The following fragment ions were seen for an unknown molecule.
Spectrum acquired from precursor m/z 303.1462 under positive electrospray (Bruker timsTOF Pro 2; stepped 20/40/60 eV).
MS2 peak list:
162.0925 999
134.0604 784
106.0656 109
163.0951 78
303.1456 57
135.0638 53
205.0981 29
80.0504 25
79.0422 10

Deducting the [M+H]+ adduct from the precursor gives 303.1462 - 1.0073 = 302.1389 Da.
32 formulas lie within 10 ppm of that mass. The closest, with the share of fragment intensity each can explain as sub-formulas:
C12H19FN4O4 -0.4 ppm, 99%
C15H18N4O3 +3.4 ppm, 100%
C13H20F2N4S +4.1 ppm, 99%
C9H19N8O2P +6.8 ppm, 100%
C10H16F2N8O -8.6 ppm, 100%
Parsimony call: C15H18N4O3 (+3.4 ppm, RDBE 9) beats C9H19N8O2P, which covers the fragments equally but needs more heteroatom kinds.
Interpreting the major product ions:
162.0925 C10H12NO+, loss of C5H7N3O2
134.0604 C8H8NO+, loss of C7H11N3O2
106.0656 C7H8N+, loss of C8H11N3O3
Match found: C15H18N4O3 / Cc1conc1NC(=O)NC1CCCOC1c1ccncc1
